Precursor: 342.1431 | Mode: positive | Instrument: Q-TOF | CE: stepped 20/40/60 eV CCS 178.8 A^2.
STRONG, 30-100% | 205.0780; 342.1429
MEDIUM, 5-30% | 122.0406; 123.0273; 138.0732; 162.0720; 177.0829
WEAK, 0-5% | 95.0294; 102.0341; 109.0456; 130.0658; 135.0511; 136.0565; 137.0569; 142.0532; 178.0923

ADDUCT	[M+H]+
PRECURSOR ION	C16H19F3N3O2+
FORMULA	C16H18F3N3O2
RDBE	8
SMILES	CC1(c2nnc(-c3ccccc3F)o2)CN(CCOCC(F)F)C1
